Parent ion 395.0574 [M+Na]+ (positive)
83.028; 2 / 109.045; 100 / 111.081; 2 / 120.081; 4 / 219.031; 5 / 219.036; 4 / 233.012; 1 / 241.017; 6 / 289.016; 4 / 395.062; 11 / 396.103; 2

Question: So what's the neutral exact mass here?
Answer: 372.0677
Question: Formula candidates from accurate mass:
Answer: C8H19ClF2N4O6S (0.0 ppm), C19H14ClFN2O3 (+1.3 ppm), C13H16ClF3N2O5 (-4.9 ppm), C17H13ClF4N2O (+7.9 ppm), C15H18ClFN4S2 (+9.8 ppm); 171 CHNOPSFCl formulas within 10 ppm
Question: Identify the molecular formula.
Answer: C19H14ClFN2O3
Question: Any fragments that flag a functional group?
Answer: 109.045 = fluorobenzyl
Question: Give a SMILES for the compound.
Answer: Cc1cc(=O)c(C(=O)OCc2ccccc2F)nn1-c1ccc(Cl)cc1
Question: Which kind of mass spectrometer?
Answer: Bruker timsTOF Pro 2
Question: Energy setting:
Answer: 40 eV
Question: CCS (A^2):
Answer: 196.6
